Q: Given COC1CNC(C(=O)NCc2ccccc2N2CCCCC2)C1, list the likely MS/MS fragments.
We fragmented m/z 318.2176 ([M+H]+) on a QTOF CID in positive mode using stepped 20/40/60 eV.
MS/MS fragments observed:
{91.0549|8 / 100.0762|14 / 118.0656|18 / 146.0968|19 / 157.0975|10 / 162.1282|16 / 174.1282|100 / 318.2182|52}
